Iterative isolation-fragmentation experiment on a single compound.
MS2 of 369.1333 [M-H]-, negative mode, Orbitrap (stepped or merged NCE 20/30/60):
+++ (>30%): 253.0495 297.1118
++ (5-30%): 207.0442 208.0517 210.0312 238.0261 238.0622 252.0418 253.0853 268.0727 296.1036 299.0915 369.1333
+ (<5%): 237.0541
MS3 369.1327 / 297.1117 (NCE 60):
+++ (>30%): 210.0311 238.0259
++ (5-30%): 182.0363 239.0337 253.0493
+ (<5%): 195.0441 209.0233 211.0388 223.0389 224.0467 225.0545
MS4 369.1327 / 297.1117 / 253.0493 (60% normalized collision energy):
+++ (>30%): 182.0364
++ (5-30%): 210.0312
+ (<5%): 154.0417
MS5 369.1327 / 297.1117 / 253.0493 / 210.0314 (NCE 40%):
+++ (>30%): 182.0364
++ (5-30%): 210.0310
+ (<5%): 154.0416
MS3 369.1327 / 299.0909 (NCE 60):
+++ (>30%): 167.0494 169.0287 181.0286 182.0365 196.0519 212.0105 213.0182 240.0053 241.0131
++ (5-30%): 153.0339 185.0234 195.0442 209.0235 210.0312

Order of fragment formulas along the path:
C21H21O6-, minus C3H4O2 gives C18H17O4-, minus C3H8 gives C15H9O4-, minus C2H3O gives C13H6O3-
C21H21O6-, minus C4H6O gives C17H15O5-
FORMULA: C21H22O6
SMILES: CCOc1cc2c(C(=O)O)cc3ccc(OC)c(OCC)c3c2cc1OC
